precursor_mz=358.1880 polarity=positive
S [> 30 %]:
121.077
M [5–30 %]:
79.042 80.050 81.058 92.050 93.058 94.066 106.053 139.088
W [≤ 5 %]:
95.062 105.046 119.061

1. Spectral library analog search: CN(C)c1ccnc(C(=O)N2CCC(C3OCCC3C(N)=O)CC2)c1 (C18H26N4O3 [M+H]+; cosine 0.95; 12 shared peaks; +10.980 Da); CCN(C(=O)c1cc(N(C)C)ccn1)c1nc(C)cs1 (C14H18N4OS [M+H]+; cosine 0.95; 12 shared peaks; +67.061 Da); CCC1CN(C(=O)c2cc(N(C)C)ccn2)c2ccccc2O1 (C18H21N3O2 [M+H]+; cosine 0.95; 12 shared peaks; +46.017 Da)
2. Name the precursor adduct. [M+H]+
3. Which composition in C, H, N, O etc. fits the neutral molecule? C18H23N5O3
4. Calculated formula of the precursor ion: C18H24N5O3+
5. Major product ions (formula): 139.088 C7H11N2O+; 121.077 C7H9N2+; 106.053 C6H6N2+; 95.062 C5H7N2+; 92.050 C6H6N+; 81.058 C5H7N+; 80.050 C5H6N+; 79.042 C5H5N+
6. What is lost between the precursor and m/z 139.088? C11H13N3O2
7. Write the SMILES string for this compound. CC1OCCN(C(=O)c2cc(N(C)C)ccn2)C1c1nc(C2CC2)no1
8. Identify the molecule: 2-[(2R,3S)-3-(3-cyclopropyl-1,2,4-oxadiazol-5-yl)-2-methylmorpholine-4-carbonyl]-N,N-dimethylpyridin-4-amine
9. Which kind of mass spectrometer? Bruker timsTOF Pro 2
10. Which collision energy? 60 eV
11. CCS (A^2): 186.1
